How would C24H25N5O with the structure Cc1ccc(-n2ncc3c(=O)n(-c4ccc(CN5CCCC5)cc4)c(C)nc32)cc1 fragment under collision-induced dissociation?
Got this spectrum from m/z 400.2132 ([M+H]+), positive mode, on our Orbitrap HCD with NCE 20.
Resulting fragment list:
30-100%:
329.1394 [C20H17N4O+] 400.2127 [C24H26N5O+]
0-5%:
70.0649 [C4H8N+] 331.1548 [C20H19N4O+]
